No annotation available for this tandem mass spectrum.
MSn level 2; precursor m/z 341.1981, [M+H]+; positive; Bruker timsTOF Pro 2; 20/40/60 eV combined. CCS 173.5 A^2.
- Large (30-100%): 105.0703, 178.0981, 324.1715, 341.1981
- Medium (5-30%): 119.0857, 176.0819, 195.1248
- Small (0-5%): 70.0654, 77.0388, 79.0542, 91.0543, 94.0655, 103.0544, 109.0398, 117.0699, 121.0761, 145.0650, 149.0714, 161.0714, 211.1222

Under [M+H]+, neutral M equals 341.1981 - 1.0073 = 340.1908 Da.
Neutral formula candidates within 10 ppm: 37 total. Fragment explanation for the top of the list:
C16H25FN4O3 -0.7 ppm, 82%
C19H24N4O2 +2.6 ppm, 99%
C14H25ClN8 +5.2 ppm, 93%
C12H21FN10O +7.2 ppm, 82%
C19H24N4O2 was retained as the molecular formula: +2.6 ppm, RDBE 10, best fragment agreement.
Identify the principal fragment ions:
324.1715 C19H22N3O2+, loss of ammonia (H3N)
195.1248 C9H15N4O+, loss of C10H10O
178.0981 C9H12N3O+, loss of C10H13NO
119.0857 C9H11+, loss of C10H14N4O2
105.0703 C8H9+, loss of C11H16N4O2
Cleaved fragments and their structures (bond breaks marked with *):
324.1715 *C(=O)c1cc(C2CCCN(C(=O)CCc3ccc(C)cc3)C2)n[nH]1
195.1248 *N1CCCC(c2cc(C(N)=O)[nH]n2)C1
119.0857 *CCc1ccc(C)cc1
105.0703 *Cc1ccc(C)cc1
The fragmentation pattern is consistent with Cc1ccc(CCC(=O)N2CCCC(c3cc(C(N)=O)[nH]n3)C2)cc1, formula C19H24N4O2.
